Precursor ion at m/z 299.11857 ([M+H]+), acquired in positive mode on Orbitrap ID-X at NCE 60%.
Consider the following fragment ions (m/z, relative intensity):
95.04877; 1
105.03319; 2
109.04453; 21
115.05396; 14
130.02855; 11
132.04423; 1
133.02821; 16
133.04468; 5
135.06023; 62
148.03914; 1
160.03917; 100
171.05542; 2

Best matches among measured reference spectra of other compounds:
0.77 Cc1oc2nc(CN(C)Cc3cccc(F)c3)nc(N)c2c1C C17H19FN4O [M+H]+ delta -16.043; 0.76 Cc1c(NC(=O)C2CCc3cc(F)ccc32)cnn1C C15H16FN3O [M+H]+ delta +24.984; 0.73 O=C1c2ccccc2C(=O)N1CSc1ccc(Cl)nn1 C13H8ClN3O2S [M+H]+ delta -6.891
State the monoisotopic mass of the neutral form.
298.1118
Top-ranked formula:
C17H15FN2O2
Predicted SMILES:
NC(Cc1cccc(F)c1)CN1C(=O)c2ccccc2C1=O
